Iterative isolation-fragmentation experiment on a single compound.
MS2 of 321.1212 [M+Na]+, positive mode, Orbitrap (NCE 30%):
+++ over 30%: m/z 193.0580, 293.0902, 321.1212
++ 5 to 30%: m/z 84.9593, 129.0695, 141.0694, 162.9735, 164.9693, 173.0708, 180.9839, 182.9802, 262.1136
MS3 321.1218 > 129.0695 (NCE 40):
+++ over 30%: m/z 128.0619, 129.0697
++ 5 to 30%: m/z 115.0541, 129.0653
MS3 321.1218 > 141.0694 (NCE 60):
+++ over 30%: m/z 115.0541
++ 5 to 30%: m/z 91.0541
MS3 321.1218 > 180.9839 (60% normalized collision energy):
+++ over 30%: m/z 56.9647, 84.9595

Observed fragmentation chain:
C17H18N2NaO3+ -(C7H9N2NaO3)-> C10H9+
Question: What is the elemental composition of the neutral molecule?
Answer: C17H18N2O3
Question: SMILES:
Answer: Cc1cc(COCC(=O)N2C3CCC2c2ccccc23)no1
